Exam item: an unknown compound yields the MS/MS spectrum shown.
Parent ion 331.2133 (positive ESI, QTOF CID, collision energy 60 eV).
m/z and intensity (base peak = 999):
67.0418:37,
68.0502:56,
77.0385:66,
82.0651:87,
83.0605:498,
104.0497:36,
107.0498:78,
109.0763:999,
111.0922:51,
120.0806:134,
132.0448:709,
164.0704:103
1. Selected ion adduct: [M+H]+
2. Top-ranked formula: C18H26N4O2
3. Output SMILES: COC(=O)Nc1ccc(CNC(C)c2cnn(C(C)C)c2C)cc1
